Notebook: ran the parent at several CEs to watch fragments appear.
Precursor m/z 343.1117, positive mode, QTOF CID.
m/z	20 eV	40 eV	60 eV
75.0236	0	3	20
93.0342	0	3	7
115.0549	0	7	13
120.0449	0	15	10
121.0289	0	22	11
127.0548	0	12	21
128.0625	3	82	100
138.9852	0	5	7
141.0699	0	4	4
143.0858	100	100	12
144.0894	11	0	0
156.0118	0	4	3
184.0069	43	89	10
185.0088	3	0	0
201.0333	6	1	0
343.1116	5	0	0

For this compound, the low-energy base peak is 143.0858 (C11H11+) and the high-energy base peak is 128.0625 (C10H8+).
The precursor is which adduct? [M+H]+. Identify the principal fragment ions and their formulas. 184.0069 C7H6NO3S+, 143.0858 C11H11+, 128.0625 C10H8+, 127.0548 C10H7+, 120.0449 C7H6NO+, 115.0549 C9H7+, 75.0236 C6H3+. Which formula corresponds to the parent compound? C18H18N2O3S. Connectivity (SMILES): NS(=O)(=O)c1ccc(C(=O)NC2C3CCc4ccccc4C32)cc1.
